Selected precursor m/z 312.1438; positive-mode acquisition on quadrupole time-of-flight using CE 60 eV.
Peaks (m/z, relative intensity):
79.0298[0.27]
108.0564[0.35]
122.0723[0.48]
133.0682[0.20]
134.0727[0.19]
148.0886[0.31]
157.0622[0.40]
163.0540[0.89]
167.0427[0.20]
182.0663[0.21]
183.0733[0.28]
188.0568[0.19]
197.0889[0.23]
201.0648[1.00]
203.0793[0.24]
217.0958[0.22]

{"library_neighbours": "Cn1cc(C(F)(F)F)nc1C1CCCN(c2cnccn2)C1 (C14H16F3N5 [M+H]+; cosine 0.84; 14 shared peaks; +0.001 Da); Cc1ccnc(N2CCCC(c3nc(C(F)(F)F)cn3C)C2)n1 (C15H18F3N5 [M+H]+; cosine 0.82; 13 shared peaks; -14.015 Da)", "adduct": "[M+H]+", "neutral_mass": "311.1358", "candidate_formulas": "C10H22ClN5O4 (+1.6 ppm), C14H16F3N5 (+2.4 ppm), C9H19F2N7OS (+8.2 ppm); 25 CHNOPSFCl formulas within 10 ppm", "formula": "C14H16F3N5", "smiles": "N1(c2ncccn2)CCCC(c2nc(C(F)(F)F)cn2C)C1"}
